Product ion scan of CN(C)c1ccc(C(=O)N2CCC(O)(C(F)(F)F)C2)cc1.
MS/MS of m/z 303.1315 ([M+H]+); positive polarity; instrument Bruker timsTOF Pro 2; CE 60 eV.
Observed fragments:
strong (>30%): 77.0391 79.0548 91.0547 104.0499 105.0575 120.0812 134.0607 148.0761
